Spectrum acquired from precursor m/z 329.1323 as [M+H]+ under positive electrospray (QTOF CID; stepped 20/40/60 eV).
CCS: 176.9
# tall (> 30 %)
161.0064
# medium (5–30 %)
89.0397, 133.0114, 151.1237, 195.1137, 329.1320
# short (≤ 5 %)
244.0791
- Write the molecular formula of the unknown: C18H20N2O2S
- Predicted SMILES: O=C(c1cc2ccccc2s1)N1CCC(N2CCCC2=O)CC1
- Assigned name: 1-[1-(1-benzothiophene-2-carbonyl)piperidin-4-yl]pyrrolidin-2-one
